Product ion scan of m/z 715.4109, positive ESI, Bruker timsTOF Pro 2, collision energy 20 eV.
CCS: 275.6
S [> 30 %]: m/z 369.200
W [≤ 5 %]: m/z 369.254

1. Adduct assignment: [2M+Na]+
2. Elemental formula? C17H26N6O2
